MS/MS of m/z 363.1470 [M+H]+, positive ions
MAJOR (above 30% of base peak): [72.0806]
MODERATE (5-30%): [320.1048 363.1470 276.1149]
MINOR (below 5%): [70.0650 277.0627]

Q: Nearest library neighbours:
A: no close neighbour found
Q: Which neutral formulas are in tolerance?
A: C14H28F2O4S2 (0.0 ppm), C14H20F2N4O5 (-1.2 ppm), C11H27ClN4O5S (+1.8 ppm), C17H19FN4O4 (+1.9 ppm), C13H27FO8S (-3.7 ppm); 44 CHNOPSFCl formulas within 5 ppm
Q: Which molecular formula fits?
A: C17H19FN4O4
Q: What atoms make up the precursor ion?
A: C17H20FN4O4+
Q: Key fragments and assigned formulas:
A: 320.1048 C15H15FN3O4+, 276.1149 C14H15FN3O2+, 72.0806 C4H10N+, 70.0650 C4H8N+
Q: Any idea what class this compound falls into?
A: Quinolines and derivatives / Quinoline carboxylic acids
Q: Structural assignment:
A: C(=O)(O)c1cn2c3c(c(N4CCN(C)CC4)c(F)cc3c1=O)OCN2C
Q: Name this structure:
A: Marbofloxacin
Q: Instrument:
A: Orbitrap ID-X
Q: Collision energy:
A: 20% (normalized)
